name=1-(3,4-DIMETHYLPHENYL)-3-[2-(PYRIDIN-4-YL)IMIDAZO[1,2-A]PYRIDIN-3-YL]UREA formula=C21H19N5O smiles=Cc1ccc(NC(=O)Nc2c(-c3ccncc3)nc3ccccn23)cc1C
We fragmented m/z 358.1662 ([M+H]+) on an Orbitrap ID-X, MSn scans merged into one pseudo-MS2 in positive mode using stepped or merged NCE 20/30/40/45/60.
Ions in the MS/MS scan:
+++ (over 30%) at m/z 237.077 209.082 358.166.
++ (5 to 30%) at m/z 211.098 105.045 182.071 208.075 184.087.
